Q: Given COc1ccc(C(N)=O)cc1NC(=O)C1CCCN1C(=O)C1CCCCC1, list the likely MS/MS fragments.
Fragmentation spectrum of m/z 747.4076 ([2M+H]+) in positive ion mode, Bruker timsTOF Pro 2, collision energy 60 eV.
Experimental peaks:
(70.0661,31)
(83.0863,8)
(111.0813,7)
(180.1389,100)
(208.1337,40)
(325.1557,2)
CCS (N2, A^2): 282.3
